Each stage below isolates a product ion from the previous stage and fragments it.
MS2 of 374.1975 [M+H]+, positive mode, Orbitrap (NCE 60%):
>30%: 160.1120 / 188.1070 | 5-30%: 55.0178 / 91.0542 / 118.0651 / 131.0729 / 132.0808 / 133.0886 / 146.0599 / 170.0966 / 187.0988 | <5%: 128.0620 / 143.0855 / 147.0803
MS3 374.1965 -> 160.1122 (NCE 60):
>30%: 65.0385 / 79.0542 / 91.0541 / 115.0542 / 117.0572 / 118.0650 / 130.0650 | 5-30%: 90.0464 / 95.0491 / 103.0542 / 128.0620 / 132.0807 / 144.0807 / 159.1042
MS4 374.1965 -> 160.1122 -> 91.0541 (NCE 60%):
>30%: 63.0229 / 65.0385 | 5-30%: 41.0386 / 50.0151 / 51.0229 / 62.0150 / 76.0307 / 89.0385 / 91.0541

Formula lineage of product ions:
C22H24N5O+ -(C11H10N4O)-> C11H14N+ -(C4H7N)-> C7H7+
Question: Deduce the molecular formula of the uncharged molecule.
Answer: C22H23N5O
Question: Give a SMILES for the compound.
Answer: Cc1nc(NCc2cccc(N3CCCCC3=O)c2)cc(-c2ccccn2)n1
